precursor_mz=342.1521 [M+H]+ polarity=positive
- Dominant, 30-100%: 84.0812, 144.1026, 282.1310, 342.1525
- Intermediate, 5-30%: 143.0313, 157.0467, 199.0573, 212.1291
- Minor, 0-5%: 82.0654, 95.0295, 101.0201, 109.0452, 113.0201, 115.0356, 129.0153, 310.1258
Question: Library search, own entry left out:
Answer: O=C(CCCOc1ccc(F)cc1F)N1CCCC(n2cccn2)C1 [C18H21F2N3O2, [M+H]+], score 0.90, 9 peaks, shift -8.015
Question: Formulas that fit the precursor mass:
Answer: C18H17F2N5 (-1.1 ppm), C15H24ClN5S (+2.1 ppm), C17H21F2NO4 (+2.8 ppm), C12H20ClN9O (-9.1 ppm); 49 CHNOPSFCl formulas within 10 ppm
Question: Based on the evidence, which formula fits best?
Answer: C17H21F2NO4
Question: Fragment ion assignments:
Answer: 282.1310 C15H18F2NO2+; 144.1026 C7H14NO2+; 84.0812 C5H10N+
Question: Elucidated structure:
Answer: COC(=O)C1(C)CCCN1C(=O)CCCOc1ccc(F)cc1F
Question: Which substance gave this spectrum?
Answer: methyl (2S)-1-[4-(2,4-difluorophenoxy)butanoyl]-2-methylpyrrolidine-2-carboxylate
Question: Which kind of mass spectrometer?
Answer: Bruker timsTOF Pro 2
Question: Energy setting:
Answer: stepped 20/40/60 eV
Question: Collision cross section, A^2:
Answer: 176.3
